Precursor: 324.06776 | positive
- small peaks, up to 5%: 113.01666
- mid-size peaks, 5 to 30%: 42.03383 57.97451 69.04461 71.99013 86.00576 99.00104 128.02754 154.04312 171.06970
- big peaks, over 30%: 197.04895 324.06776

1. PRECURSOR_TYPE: [M+H]+
2. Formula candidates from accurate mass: C13H14ClN5OS (-0.9 ppm), C9H17Cl2F2N3O3 (-3.2 ppm), C9H15FN5O3PS (-3.8 ppm), C15H15Cl2N3O (+3.9 ppm); 42 CHNOPSFCl formulas within 5 ppm
3. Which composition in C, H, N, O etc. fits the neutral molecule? C13H14ClN5OS
4. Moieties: urea, benzene ring, aryl chloride
5. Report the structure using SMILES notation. Cc1nnc(N2CC(NC(=O)Nc3cccc(Cl)c3)C2)s1
6. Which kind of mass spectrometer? Orbitrap ID-X, MSn scans merged into one pseudo-MS2
7. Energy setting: stepped or merged NCE 20/30/40/60
